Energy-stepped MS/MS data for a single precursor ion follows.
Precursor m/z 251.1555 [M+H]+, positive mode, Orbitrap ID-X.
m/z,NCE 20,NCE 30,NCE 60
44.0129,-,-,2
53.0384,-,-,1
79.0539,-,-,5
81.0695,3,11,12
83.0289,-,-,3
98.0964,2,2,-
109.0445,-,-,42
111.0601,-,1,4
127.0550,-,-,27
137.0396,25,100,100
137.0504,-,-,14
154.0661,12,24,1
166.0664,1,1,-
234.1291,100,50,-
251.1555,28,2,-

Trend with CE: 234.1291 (C14H17FNO+) dominant early, 137.0396 (C8H6FO+) dominant late.
Question: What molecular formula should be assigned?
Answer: C14H19FN2O
Question: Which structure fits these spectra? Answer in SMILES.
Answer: Cc1cc(F)cc(C(=O)NC2CCCC2CN)c1
